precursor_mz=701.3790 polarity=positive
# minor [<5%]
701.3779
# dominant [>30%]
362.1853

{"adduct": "[2M+Na]+", "formula": "C20H25N3O2", "instrument": "Bruker timsTOF Pro 2", "collision_energy": "20 eV", "ccs": "272.2"}
